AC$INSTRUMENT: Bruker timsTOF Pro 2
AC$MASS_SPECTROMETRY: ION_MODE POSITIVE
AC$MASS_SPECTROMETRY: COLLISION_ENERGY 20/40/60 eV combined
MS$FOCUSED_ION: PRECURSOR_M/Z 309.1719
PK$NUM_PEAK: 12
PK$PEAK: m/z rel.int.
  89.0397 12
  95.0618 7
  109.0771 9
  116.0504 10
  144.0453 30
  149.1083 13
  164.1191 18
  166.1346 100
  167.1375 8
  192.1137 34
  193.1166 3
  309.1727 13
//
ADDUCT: [M+H]+
FORMULA: C18H20N4O
SMILES: Cc1cc(C2CCN(C(=O)c3cc4ccccc4[nH]3)CC2)[nH]n1
